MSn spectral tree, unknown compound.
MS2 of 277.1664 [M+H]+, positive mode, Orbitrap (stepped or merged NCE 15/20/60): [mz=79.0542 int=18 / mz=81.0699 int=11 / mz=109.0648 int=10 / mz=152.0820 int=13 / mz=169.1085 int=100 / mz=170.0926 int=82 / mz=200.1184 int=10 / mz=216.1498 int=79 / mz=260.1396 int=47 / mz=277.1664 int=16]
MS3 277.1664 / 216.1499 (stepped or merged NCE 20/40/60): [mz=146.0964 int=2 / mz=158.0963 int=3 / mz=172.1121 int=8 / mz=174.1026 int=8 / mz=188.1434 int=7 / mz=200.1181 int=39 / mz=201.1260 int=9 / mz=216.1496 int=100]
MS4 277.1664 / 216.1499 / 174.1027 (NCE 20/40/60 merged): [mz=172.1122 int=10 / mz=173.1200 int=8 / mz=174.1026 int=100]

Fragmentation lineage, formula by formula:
C14H21N4O2+, minus CH3NO2 gives C13H18N3+, minus C3H6 gives C10H12N3+
- What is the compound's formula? C14H20N4O2
- SMILES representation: CC#CCCCC(=O)Nc1c(C(N)=O)n[nH]c1C(C)C
